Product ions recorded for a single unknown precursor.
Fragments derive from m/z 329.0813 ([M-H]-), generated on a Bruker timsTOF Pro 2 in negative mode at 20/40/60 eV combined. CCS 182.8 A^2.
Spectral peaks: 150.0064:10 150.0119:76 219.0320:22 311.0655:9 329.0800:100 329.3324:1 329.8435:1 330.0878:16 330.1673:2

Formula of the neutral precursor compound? C16H15ClN4O2. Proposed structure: O=C(NC1CC(O)C1n1cccn1)c1[nH]c2ccccc2c1Cl.
